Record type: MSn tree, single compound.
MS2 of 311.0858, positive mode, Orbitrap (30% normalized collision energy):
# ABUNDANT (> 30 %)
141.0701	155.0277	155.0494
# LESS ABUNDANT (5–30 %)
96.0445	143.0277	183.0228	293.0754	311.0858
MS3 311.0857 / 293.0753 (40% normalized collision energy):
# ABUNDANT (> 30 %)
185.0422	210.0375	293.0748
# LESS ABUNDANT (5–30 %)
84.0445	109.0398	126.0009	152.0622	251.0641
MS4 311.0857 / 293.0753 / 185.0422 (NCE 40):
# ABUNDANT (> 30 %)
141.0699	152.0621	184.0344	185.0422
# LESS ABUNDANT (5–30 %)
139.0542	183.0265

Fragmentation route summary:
C17H15N2O2S+, minus H2O gives C17H13N2OS+, minus C5H4N2O gives C12H9S+
- In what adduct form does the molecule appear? [M+H]+
- Which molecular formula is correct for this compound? C17H14N2O2S
- SMILES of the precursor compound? Cc1cc(=O)nc(SCC(=O)c2cccc3ccccc23)[nH]1
